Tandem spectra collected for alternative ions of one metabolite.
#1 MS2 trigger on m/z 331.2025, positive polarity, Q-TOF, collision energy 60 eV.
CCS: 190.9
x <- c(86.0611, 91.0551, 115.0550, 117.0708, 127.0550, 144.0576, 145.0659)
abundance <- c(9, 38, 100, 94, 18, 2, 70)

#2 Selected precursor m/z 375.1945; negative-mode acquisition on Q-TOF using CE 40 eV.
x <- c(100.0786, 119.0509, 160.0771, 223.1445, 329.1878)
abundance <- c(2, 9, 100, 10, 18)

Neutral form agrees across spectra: 330.1952 from 331.2025 as [M+H]+, 330.1963 from 375.1945 as [M+HCOO]-.
{"formula": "C19H26N2O3", "fragments": "from the [M+H]+ precursor, 145.0659 C10H9O+, 127.0550 C10H7+, 117.0708 C9H9+, 115.0550 C9H7+, 91.0551 C7H7+", "smiles": "C(CCNC(=O)C(C)(C)C)C(=O)NC(C)c1cc2ccccc2o1"}
